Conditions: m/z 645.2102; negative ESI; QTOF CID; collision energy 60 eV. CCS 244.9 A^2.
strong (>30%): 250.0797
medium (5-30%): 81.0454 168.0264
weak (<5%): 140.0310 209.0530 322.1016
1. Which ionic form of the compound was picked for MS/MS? [2M-H]-
2. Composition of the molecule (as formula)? C15H15F2N3O3
3. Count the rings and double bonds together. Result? 9
4. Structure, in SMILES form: Cn1cc(C(=O)N(CCC(=O)O)Cc2ccc(F)c(F)c2)cn1
